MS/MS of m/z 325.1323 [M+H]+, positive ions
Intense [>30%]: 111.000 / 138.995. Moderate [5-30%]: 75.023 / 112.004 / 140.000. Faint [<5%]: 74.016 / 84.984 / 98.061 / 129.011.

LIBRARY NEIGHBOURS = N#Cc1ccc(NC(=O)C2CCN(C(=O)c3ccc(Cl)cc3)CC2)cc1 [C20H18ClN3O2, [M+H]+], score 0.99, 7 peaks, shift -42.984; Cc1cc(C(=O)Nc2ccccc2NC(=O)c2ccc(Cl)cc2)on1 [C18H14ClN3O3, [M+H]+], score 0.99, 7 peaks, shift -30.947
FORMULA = C16H21ClN2O3
GROUPS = carboxylic acid; amide; tertiary amine; benzene ring; aryl chloride
SMILES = O=C(O)CCCN1CCCN(C(=O)c2ccc(Cl)cc2)CC1
NAME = 4-[4-(4-chlorobenzoyl)-1,4-diazepan-1-yl]butanoic acid
INSTRUMENT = Bruker timsTOF Pro 2
COLLISION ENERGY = 60 eV
CCS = 176.1
